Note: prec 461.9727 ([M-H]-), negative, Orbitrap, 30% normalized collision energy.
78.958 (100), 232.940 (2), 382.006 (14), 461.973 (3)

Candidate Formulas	C22H6FNO8S (+0.3 ppm), C10H13Cl2FN7O5PS (+0.5 ppm), C15H9ClF6NO5P (-2.4 ppm), C13H11FN5O7PS2 (-4.7 ppm); 168 CHNOPSFCl formulas within 5 ppm
Formula	C15H9ClF6NO5P
Precursor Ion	C15H8ClF6NO5P-
Smiles	O=C(Nc1cc(C(F)(F)F)cc(C(F)(F)F)c1)c1cc(Cl)ccc1OP(=O)(O)O
